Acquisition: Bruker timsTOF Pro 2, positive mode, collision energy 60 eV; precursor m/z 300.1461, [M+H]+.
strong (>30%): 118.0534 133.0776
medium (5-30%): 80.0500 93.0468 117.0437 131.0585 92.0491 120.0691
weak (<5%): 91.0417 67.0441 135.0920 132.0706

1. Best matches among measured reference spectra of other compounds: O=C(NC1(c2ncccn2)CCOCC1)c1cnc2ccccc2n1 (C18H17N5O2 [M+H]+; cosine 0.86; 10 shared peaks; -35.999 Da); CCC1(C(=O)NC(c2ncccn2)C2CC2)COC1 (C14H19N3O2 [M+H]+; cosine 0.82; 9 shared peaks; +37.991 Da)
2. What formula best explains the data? C15H17N5O2
3. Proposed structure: Cc1cnc(C(=O)NC2(c3ncccn3)CCOCC2)cn1
4. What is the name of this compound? 5-methyl-N-[4-(pyrimidin-2-yl)oxan-4-yl]pyrazine-2-carboxamide
